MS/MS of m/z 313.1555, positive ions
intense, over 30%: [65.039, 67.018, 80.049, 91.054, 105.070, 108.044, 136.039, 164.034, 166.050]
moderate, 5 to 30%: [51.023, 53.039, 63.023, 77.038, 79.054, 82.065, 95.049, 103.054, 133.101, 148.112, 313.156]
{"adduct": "[M+H]+", "neutral_mass": "312.1474", "formula": "C18H20N2O3", "smiles": "O=C(O)c1cnc(C)c(C(=O)NCc2ccc(C(C)C)cc2)c1", "name": "6-methyl-5-({[4-(propan-2-yl)phenyl]methyl}carbamoyl)pyridine-3-carboxylic acid", "instrument": "Orbitrap ID-X, MSn scans merged into one pseudo-MS2", "collision_energy": "NCE 20/30/40/45/60 merged"}
